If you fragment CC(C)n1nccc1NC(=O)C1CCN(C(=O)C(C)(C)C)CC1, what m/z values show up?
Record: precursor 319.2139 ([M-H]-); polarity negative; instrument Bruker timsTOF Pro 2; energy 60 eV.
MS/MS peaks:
>30%: 82.0419 | 5-30%: 100.0776,108.0205 | <5%: 93.0348,124.0873,136.0506,191.0925
Collision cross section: 187.1
